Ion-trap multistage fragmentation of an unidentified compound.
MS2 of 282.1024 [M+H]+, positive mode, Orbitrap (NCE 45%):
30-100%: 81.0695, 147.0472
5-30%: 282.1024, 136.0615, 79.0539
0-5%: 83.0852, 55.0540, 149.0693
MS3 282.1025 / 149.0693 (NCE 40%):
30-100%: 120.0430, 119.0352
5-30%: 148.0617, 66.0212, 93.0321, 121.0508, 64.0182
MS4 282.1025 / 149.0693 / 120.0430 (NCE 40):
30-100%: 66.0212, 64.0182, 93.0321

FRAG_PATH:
C11H16N5O2S+, minus C5H9O2S gives C6H7N5+, minus CH3N gives C5H4N4+
formula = C11H15N5O2S
smiles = n1cc2c(NCC3CCS(=O)(=O)CC3)ncnc2[nH]1
